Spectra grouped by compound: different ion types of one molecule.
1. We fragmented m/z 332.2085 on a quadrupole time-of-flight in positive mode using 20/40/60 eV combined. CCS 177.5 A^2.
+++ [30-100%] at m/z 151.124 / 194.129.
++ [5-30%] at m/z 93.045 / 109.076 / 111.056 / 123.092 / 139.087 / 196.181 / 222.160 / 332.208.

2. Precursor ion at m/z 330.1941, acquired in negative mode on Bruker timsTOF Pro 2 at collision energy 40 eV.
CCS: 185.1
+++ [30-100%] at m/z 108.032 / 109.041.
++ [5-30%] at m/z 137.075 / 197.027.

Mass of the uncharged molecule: 331.2012 from 332.2085 as [M+H]+, 331.2014 from 330.1941 as [M-H]-.
- What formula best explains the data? C17H25N5O2
- Assign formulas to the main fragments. from the [M+H]+ precursor, 194.129 C10H16N3O+, 151.124 C9H15N2+, 139.087 C7H11N2O+, 123.092 C7H11N2+, 111.056 C5H7N2O+
- Identify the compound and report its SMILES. CCOc1ncccc1NC(=O)NC(C)Cc1c(C)nn(C)c1C
